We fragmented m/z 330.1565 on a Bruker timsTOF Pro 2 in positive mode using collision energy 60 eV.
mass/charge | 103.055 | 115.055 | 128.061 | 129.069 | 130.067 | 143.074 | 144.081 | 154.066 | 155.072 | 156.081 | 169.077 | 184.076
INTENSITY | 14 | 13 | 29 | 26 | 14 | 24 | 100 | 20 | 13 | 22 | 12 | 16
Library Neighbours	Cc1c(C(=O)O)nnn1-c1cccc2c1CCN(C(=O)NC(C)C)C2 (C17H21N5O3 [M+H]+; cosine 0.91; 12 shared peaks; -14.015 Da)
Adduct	[M+H]+
Candidate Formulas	C8H21ClFN9O2 (+0.4 ppm), C13H28FNO3S2 (-0.7 ppm), C16H19N5O3 (+1.3 ppm), C13H23ClF3N3O (+3.2 ppm), C12H23F3N3O2P (+3.7 ppm); 40 CHNOPSFCl formulas within 10 ppm
Formula	C16H19N5O3
Fragments	184.076 C12H10NO+; 144.081 C10H10N+; 143.074 C10H9N+
Smiles	CCNC(=O)N1CCc2c(cccc2-n2nnc(C(=O)O)c2C)C1
